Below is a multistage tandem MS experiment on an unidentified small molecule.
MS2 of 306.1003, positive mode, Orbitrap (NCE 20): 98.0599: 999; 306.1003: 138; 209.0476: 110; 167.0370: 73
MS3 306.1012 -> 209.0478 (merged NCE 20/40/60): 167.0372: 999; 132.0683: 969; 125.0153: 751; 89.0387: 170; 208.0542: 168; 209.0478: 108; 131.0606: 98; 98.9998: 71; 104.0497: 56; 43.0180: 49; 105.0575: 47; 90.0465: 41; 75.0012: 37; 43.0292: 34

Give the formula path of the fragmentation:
C15H17ClN3O2+ -(C5H7NO)-> C10H10ClN2O+
ADDUCT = [M+H]+
FORMULA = C15H16ClN3O2
SMILES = O=C1CCCC(Cc2nc(Cc3cccc(Cl)c3)no2)N1
